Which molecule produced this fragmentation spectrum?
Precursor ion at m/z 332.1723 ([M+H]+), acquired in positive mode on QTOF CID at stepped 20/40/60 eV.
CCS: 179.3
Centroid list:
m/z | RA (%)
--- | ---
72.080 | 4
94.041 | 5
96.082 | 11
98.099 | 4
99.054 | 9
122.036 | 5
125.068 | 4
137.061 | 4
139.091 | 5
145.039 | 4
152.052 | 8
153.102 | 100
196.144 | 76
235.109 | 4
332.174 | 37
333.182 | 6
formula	C16H21N5O3
smiles	CN1CCN(C2CCN(Cc3nc(-c4ccoc4)no3)CC2)C1=O
